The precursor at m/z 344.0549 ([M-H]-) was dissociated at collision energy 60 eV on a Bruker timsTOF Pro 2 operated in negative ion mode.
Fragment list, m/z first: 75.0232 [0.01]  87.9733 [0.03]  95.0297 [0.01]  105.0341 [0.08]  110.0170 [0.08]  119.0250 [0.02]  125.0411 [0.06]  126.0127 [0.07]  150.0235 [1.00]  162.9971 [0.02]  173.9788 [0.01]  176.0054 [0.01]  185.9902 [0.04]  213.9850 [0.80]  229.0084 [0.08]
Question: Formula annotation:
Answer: C13H16FN3O3S2
Question: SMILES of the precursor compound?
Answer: CC(C)(C)c1nnc(NS(=O)(=O)c2ccc(OC)cc2F)s1
